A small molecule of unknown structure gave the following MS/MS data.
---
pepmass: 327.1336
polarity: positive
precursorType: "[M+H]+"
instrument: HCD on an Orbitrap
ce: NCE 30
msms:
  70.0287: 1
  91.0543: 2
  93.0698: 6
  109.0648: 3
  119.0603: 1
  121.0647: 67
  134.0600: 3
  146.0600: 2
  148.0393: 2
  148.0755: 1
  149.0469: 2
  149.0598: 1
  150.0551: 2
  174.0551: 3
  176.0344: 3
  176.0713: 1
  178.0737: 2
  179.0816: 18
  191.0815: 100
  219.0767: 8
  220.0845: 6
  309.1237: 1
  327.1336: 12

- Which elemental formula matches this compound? C18H18N2O4
- Substructure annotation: amide; lactam; benzene ring
- Structure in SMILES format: Cc1cccc(OCC(=O)Nc2ccc3c(c2)C(=O)NCCO3)c1
